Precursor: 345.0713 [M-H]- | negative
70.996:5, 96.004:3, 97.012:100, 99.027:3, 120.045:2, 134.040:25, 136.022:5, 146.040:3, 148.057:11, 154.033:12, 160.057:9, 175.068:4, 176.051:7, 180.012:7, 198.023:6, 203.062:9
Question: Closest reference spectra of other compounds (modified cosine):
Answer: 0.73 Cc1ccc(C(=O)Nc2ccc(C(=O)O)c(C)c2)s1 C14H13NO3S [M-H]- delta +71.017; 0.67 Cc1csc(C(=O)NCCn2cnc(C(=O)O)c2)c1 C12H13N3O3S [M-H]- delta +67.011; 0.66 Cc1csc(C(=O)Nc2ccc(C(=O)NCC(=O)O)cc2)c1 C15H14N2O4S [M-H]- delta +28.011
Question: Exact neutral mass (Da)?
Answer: 346.0787
Question: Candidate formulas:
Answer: C17H15FN2O3S (-0.5 ppm), C16H17ClF2O4 (+0.7 ppm), C22H12F2O2 (-5.7 ppm); 114 CHNOPSFCl formulas within 10 ppm
Question: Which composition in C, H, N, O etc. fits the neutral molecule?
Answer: C17H15FN2O3S
Question: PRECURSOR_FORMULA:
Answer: C17H14FN2O3S-
Question: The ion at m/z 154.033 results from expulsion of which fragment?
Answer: C10H6FNO2
Question: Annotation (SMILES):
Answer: Cc1ccsc1C(=O)NC(Cc1c[nH]c2cc(F)ccc12)C(=O)O
Question: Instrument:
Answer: Bruker timsTOF Pro 2
Question: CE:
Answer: 40 eV
Question: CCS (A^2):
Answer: 178.0
